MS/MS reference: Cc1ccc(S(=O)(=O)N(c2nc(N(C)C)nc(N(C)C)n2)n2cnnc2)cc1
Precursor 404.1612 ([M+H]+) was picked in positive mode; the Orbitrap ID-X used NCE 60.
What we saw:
dominant, > 30 %: m/z 96.0553	137.0693	153.0880	165.0880	205.0944 [C7H9N8+]	207.1101 [C7H11N8+]	234.1209 [C8H12N9+]
intermediate, 5–30 %: m/z 71.0600	95.0348	105.0695	138.0771	152.0927 [C6H10N5+]	167.1166 [C7H13N5+]	177.0883 [C7H9N6+]	220.1176
